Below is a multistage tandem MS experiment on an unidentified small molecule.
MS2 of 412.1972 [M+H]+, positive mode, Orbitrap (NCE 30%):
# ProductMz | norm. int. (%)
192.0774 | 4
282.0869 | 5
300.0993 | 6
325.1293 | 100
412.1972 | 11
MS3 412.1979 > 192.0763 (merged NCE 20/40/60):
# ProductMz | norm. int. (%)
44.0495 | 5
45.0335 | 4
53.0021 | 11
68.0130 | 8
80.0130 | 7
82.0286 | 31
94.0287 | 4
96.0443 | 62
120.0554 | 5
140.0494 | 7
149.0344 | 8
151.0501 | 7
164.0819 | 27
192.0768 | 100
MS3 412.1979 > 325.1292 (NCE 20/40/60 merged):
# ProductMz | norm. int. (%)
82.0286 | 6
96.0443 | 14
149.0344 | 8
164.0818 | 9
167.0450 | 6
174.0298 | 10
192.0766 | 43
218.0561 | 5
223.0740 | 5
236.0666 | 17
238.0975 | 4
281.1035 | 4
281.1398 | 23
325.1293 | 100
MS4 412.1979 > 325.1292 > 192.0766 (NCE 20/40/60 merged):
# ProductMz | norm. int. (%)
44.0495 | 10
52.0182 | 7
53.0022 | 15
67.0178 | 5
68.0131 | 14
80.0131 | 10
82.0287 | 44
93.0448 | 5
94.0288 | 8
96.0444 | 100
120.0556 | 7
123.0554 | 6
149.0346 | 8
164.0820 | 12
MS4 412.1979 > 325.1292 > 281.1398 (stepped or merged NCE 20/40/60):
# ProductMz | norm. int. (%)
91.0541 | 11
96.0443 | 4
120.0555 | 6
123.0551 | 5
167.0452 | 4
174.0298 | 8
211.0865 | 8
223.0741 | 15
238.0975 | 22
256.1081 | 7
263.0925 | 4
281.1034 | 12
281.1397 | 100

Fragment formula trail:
C21H26N5O4+ -(C4H9NO)-> C17H17N4O3+ -(CO2)-> C16H17N4O+
1. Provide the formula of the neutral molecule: C21H25N5O4
2. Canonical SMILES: Cc1ccc(-n2c(=O)[nH]c3c(C(=O)NCCN4CCOCC4)cn(C)c3c2=O)cc1
